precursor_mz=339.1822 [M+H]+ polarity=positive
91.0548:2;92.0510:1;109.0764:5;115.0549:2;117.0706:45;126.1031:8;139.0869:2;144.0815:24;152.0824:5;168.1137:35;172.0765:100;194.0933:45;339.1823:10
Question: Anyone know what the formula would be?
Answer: C19H22N4O2
Question: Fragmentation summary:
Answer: 194.0933 C9H12N3O2+, 172.0765 C11H10NO+, 168.1137 C8H14N3O+, 144.0815 C10H10N+, 126.1031 C6H12N3+
Question: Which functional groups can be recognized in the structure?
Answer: amide, benzene ring, indole, piperidine
Question: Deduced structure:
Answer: Cc1cc(C)c2cc(C(=O)N3CCCC(c4noc(C)n4)C3)[nH]c2c1
Question: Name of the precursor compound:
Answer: 4,6-dimethyl-2-[3-(5-methyl-1,2,4-oxadiazol-3-yl)piperidine-1-carbonyl]-1H-indole
Question: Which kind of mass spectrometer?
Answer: Bruker timsTOF Pro 2
Question: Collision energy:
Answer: 20/40/60 eV combined
Question: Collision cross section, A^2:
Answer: 185.1
